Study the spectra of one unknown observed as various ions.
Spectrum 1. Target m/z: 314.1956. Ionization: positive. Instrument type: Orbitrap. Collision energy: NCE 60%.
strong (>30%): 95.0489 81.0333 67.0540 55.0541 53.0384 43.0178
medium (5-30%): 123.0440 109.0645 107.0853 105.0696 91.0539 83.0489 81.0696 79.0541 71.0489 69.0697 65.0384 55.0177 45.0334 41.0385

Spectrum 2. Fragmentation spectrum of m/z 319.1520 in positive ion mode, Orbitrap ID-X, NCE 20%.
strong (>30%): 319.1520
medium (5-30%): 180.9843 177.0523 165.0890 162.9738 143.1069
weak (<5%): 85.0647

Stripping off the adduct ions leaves 296.1618 from 314.1956 as [M+NH4]+; 296.1628 from 319.1520 as [M+Na]+.
Formula: C16H24O5
Fragments: from the [M+NH4]+ precursor, 95.0489 C6H7O+, 81.0333 C5H5O+, 67.0540 C5H7+, 53.0384 C4H5+, 43.0178 C2H3O+
Name: Ovalicin
Smiles: C1(O)(C2(C)OC2CC=C(C)C)C(OC)C(=O)CCC12CO2
